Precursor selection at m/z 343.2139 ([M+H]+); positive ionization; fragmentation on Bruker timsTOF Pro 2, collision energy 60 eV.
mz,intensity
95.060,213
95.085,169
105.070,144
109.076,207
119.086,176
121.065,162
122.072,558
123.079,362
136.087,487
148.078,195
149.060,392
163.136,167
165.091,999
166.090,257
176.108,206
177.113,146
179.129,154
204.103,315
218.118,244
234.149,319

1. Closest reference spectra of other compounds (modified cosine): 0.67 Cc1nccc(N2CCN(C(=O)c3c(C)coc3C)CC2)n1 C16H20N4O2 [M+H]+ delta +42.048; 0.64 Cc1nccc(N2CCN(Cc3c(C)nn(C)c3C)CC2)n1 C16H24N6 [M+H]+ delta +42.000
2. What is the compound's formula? C19H26N4O2
3. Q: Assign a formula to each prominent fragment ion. 165.091 C10H13O2+, 136.087 C7H10N3+, 122.072 C6H8N3+
4. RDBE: 9
5. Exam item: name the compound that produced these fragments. 4-[4-(5-tert-butyl-2-methylfuran-3-carbonyl)piperazin-1-yl]-2-methylpyrimidine
6. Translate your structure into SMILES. c1c(C(C)(C)C)oc(C)c1C(=O)N1CCN(c2ccnc(C)n2)CC1
